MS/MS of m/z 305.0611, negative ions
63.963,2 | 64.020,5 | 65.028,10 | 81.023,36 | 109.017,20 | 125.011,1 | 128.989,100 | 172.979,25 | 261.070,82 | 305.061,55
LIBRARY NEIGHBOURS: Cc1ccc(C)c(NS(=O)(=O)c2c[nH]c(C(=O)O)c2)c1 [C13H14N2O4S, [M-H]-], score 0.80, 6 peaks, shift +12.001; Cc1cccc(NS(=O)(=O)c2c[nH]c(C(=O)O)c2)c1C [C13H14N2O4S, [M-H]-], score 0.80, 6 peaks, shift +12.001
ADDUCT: [M-H]-
NEUTRAL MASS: 306.0674
FORMULA: C14H14N2O4S
NEUTRAL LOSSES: CO2 (carbon dioxide) to 261.070
SMILES: c1(C)cccc2c1CCN2S(=O)(=O)c1c[nH]c(C(=O)O)c1
INSTRUMENT: Bruker timsTOF Pro 2
COLLISION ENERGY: 20/40/60 eV combined
CCS: 164.2
